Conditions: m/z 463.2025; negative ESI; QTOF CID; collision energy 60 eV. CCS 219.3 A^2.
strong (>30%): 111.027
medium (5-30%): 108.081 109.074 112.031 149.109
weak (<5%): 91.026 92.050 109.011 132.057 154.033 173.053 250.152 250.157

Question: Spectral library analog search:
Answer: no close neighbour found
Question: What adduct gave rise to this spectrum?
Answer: [M+HCOO]-
Question: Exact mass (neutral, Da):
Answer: 418.2039
Question: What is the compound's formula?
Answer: C21H30N4O3S
Question: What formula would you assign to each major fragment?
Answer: 154.033 C7H8NOS-; 149.109 C9H13N2-; 111.027 C6H7S-; 108.081 C7H10N-
Question: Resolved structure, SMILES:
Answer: COCCN1C(=O)CC(CNC(=O)c2cc(C)sc2C)C1c1cnn(C(C)C)c1
